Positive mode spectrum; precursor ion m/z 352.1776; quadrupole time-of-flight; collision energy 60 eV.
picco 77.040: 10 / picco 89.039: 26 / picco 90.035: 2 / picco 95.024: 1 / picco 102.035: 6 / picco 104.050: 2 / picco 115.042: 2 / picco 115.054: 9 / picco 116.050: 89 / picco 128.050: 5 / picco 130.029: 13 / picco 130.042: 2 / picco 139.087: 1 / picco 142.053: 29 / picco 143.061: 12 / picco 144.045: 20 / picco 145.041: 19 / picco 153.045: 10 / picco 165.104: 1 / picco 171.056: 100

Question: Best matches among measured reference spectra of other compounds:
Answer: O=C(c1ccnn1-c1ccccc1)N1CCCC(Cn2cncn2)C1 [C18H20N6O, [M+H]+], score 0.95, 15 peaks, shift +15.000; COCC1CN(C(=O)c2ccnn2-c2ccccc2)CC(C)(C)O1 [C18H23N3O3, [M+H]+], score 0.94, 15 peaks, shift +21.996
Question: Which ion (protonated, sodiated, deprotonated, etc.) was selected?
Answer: [M+H]+
Question: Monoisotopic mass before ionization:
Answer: 351.1695
Question: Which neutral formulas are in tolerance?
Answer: C19H21N5O2 (+2.3 ppm), C17H26N3O3P (-2.4 ppm), C13H26ClN5O4 (+8.5 ppm); 40 CHNOPSFCl formulas within 10 ppm
Question: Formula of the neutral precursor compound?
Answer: C19H21N5O2
Question: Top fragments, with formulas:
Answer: 171.056 C10H7N2O+, 153.045 C10H5N2+, 145.041 C8H5N2O+, 143.061 C9H7N2+, 142.053 C9H6N2+, 128.050 C9H6N+, 77.040 C6H5+
Question: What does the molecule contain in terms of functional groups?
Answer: amide, benzene ring, piperidine, pyrazole
Question: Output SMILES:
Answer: Cc1nnc(C2CCCN(C(=O)c3ccnn3-c3ccccc3)C2C)o1
